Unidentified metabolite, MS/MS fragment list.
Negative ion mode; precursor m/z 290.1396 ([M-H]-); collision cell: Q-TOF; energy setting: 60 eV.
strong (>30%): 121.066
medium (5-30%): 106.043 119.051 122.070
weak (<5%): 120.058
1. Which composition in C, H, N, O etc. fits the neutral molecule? C16H21NO4
2. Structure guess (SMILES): Cc1cccc(OCCC(=O)N2CCC(C(=O)O)C2)c1C
